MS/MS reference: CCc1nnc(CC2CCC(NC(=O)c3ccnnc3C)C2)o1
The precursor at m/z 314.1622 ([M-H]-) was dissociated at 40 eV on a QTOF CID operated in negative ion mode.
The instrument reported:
TALL [>30%]: 93.0458 [C5H5N2-]
MEDIUM [5-30%]: 164.0836 [C8H10N3O-]
SHORT [<5%]: 149.0726 [C8H9N2O-] 258.1371 [C13H16N5O-]
